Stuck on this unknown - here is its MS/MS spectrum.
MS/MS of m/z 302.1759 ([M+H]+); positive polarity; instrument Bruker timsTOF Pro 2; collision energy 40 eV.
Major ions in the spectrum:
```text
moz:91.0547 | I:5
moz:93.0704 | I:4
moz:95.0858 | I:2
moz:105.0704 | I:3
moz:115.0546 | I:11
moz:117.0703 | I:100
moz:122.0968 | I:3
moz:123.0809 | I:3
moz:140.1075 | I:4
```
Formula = C18H23NO3
Smiles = c1cccc2c1CC(C(=O)NC1CC(O)C13CCOCC3)C2
Name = N-[(1R,3R)-3-hydroxy-7-oxaspiro[3.5]nonan-1-yl]-2,3-dihydro-1H-indene-2-carboxamide
